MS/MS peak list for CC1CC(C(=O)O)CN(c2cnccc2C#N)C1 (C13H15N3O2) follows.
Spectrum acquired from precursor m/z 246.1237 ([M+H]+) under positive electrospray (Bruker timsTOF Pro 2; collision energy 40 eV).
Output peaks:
strong (>30%): 219.114 173.108 147.092 131.061 107.061 105.045
medium (5-30%): 246.124 200.119 183.093 175.123 158.072 146.072 145.077 120.058 119.061 94.066 80.051
Collision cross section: 156.2
